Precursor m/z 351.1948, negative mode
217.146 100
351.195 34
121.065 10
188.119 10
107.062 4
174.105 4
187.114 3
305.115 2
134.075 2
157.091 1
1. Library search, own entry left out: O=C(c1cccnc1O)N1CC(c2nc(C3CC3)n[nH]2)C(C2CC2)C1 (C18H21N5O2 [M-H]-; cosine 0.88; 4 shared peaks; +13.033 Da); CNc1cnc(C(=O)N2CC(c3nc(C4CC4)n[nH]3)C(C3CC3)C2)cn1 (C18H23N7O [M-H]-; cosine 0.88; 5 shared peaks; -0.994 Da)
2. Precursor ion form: [M-H]-
3. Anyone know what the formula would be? C19H24N6O
4. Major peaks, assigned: 217.146 C12H17N4-; 188.119 C11H14N3-; 174.105 C10H12N3-; 121.065 C8H9O-; 107.062 C6H7N2-
5. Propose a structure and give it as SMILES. O=C(c1cnn(C2CC2)c1)N1CC(c2nc(C3CC3)n[nH]2)C(C2CC2)C1
6. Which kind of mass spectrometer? Bruker timsTOF Pro 2
7. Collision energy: 40 eV
8. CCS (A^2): 203.3
